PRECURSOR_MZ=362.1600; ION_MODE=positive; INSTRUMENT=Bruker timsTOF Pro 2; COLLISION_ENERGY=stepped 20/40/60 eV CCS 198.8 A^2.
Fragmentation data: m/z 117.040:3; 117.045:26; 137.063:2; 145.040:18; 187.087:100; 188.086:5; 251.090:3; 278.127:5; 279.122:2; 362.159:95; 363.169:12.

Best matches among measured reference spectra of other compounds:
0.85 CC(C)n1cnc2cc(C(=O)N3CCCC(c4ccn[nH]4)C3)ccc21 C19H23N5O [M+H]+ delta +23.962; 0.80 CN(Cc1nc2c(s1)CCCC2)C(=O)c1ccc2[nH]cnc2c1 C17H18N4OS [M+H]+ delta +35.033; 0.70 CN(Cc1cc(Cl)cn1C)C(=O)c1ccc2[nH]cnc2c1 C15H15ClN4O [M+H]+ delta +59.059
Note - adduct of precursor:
[M+Na]+
What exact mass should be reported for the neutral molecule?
339.1695
Candidate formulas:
C18H21N5O2 (+3.7 ppm), C14H26FNO7 (+4.3 ppm), C15H25ClF3N3 (+5.5 ppm); 31 CHNOPSFCl formulas within 10 ppm
Candidate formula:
C18H21N5O2
Output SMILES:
Cc1nc(C2CCCN2C(=O)c2ccc3c(c2)ncn3C(C)C)no1
